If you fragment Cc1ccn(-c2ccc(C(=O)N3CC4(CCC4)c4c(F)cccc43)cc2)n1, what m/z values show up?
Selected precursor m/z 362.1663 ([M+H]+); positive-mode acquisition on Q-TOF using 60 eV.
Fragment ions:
tall (> 30 %): 185.0718 [C11H9N2O+]	116.0503	157.0767	130.0659 | medium (5–30 %): 156.0685 [C10H8N2+]	128.0596	155.0614
